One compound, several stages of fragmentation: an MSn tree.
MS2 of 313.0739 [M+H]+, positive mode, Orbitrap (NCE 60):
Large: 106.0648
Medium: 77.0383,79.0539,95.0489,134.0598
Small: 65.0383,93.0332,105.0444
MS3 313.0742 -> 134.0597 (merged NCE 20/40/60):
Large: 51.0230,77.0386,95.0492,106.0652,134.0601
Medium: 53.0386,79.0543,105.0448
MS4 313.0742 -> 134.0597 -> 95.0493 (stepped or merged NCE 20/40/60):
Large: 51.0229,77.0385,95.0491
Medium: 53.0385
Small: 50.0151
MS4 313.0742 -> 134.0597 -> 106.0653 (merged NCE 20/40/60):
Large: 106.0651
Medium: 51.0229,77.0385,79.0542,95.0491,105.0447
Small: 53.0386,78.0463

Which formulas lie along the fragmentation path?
C17H14ClN2O2+ -(C9H6ClNO)-> C8H8NO+ -(C2HN)-> C6H7O+
C17H14ClN2O2+ -(C9H6ClNO)-> C8H8NO+ -(CO)-> C7H8N+
1. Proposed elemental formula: C17H13ClN2O2
2. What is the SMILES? CN(C(=O)Oc1ccnc2cc(Cl)ccc12)c1ccccc1
